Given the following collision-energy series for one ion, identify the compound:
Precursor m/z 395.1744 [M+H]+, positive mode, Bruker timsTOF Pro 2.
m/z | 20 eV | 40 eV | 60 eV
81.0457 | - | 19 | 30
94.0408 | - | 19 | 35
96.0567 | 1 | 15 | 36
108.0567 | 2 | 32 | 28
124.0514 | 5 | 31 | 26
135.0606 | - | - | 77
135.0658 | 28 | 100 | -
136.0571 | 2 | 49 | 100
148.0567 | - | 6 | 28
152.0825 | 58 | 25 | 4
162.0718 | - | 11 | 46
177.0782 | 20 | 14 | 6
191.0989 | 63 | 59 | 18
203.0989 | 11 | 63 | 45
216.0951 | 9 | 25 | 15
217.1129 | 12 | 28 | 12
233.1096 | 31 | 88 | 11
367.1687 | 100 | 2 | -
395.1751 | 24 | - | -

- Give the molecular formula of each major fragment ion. 233.1096 C13H14FN2O+; 217.1129 C13H14FN2+; 216.0951 C12H11FN3+; 203.0989 C12H12FN2+; 191.0989 C11H12FN2+
- What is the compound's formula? C19H19FN8O
- Proposed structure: Cc1nn(-c2ccccc2F)c(C)c1C1COCCN1c1nccn2nnnc12
